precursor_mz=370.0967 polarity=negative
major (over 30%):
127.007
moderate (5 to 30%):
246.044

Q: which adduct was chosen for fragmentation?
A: [M-H]-
Q: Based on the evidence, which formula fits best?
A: C19H18ClN3O3
Q: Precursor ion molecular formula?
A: C19H17ClN3O3-
Q: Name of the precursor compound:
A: (1S,2R,4R)-N-{2-[(5-chloropyridin-2-yl)carbamoyl]phenyl}-7-oxabicyclo[2.2.1]heptane-2-carboxamide
Q: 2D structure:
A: O=C(Nc1ccc(Cl)cn1)c1ccccc1NC(=O)C1CC2CCC1O2
Q: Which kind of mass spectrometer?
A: Bruker timsTOF Pro 2
Q: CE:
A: 40 eV
Q: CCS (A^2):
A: 184.2
